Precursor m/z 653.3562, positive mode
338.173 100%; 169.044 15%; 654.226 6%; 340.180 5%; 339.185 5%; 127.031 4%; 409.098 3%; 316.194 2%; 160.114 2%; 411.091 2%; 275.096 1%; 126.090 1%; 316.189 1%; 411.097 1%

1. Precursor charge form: [2M+Na]+
2. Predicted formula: C19H25NO3
3. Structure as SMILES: Cc1ccc2c(c1)C(NC(=O)CC1CCC(C(=O)O)CC1)CC2
4. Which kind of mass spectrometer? Bruker timsTOF Pro 2
5. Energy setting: stepped 20/40/60 eV
6. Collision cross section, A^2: 240.0
